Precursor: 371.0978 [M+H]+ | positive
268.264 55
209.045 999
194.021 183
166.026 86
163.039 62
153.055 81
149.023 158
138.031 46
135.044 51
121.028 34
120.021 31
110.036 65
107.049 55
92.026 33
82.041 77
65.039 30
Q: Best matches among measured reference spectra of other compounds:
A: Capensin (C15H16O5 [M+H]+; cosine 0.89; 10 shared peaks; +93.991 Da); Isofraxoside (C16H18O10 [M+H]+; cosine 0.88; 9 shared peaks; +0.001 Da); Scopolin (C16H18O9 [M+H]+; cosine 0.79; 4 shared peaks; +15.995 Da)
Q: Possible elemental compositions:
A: C16H18O10 (+1.4 ppm), C16H22Cl2F2O3 (-2.4 ppm), C15H14ClF3N6 (-4.1 ppm); 74 CHNOPSFCl formulas within 5 ppm
Q: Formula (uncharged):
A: C16H18O10
Q: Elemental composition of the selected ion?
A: C16H19O10+
Q: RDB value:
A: 8
Q: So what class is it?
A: Coumarins and derivatives / Coumarin glycosides
Q: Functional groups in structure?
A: phenol, alcohol, methoxy, glycoside, benzene ring
Q: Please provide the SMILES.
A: COc1cc2ccc(=O)oc2c(OC2OC(CO)C(O)C(O)C2O)c1O
Q: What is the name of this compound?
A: Fraxin
Q: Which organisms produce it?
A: Fraxinus ornus, Fraxinus longicuspis, Fraxinus excelsior and 9 more
Q: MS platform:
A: Orbitrap ID-X, MSn scans merged into one pseudo-MS2
Q: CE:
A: merged NCE 20/30/40/60
